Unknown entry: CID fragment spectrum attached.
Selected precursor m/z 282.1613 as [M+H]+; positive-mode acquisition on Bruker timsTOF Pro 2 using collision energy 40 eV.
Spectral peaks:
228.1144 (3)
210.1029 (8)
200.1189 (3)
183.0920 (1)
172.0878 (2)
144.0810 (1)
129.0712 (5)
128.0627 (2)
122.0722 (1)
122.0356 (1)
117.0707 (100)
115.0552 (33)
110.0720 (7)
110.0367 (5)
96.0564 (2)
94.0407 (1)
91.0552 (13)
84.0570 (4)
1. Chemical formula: C17H19N3O
2. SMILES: O=C(Nc1ccnn1CC1CC1)C1(c2ccccc2)CC1
3. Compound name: N-[1-(cyclopropylmethyl)-1H-pyrazol-5-yl]-1-phenylcyclopropane-1-carboxamide
